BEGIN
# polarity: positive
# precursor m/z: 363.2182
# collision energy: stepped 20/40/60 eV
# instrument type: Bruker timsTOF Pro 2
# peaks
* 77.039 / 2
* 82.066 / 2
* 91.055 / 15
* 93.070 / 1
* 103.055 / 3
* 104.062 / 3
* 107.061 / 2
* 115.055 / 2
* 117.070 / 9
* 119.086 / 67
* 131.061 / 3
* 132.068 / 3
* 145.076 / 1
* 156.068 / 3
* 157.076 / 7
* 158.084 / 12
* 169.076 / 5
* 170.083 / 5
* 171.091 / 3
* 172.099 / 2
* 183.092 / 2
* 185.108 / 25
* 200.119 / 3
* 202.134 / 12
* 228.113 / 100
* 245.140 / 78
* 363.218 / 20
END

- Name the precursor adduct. [M+H]+
- Neutral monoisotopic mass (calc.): 362.2107
- Provide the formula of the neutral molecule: C22H26N4O
- Notable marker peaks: 91.055 = benzyl/tropylium
- Structure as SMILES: Cc1ccccc1C(C)NC(=O)N1CCC(c2nc3ccccc3[nH]2)CC1
